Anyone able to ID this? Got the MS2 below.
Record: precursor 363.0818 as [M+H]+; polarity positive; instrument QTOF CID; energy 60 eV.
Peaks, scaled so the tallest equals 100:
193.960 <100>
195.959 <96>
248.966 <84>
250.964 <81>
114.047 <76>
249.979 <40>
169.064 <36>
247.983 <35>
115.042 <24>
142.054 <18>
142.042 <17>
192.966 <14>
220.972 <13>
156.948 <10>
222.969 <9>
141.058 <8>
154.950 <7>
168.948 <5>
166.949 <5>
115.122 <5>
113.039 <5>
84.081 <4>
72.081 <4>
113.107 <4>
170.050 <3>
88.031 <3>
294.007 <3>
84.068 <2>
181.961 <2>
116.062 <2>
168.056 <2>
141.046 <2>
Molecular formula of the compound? C16H19BrN4O
Deduced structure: CCN1CCN(C(=O)c2cc(-c3ccc(Br)cc3)n[nH]2)CC1
Compound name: 1-[3-(4-BROMOPHENYL)-1H-PYRAZOLE-5-CARBONYL]-4-ETHYLPIPERAZINE
